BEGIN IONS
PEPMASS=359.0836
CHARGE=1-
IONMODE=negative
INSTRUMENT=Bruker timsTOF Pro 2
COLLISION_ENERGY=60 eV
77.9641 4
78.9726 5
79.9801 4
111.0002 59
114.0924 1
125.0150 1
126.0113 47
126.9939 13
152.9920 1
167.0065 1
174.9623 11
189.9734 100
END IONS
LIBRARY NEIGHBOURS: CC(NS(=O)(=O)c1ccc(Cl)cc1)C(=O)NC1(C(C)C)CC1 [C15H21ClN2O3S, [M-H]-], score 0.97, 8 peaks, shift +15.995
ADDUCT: [M-H]-
FORMULA: C15H21ClN2O4S
FRAGMENTS: 189.9734 C6H5ClNO2S-, 174.9623 C6H4ClO2S-, 111.0002 C6H4Cl-, 79.9801 H2NO2S-, 77.9641 NO2S-
SMILES: CC(NS(=O)(=O)c1ccc(Cl)cc1)C(=O)NC(C)C1(CO)CC1
